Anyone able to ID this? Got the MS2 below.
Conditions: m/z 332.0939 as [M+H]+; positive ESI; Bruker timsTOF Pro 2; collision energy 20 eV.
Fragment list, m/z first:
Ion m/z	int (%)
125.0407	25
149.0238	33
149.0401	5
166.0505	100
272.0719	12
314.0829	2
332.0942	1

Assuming [M+H]+, subtracting the adduct gives 332.0939 - 1.0073 = 331.0866 Da for the neutral.
Candidate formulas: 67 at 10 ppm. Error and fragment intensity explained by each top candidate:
C14H15F2NO6 -0.4 ppm, 100%
C17H14FNO5 +3.1 ppm, 100%
C17H17NO4S -3.6 ppm, 100%
Coverage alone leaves C17H14FNO5 and C14H15F2NO6 tied. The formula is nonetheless C17H14FNO5 (+3.1 ppm, RDBE 11).
Here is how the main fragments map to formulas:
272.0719 C15H11FNO3+, loss of acetic acid (C2H4O2)
149.0401 C9H6FO+, loss of C8H9NO4
149.0238 C8H5O3+, loss of C9H10FNO2
Assign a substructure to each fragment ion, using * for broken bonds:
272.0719 *C(NC(=O)c1cccc2c1OCO2)c1ccc(F)cc1
149.0401 *C(=O)CC(*)c1ccc(F)cc1
149.0238 *C(=O)c1cccc2c1OCO2
Our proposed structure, O=C(O)CC(NC(=O)c1cccc2c1OCO2)c1ccc(F)cc1, matches the formula C17H14FNO5.
Record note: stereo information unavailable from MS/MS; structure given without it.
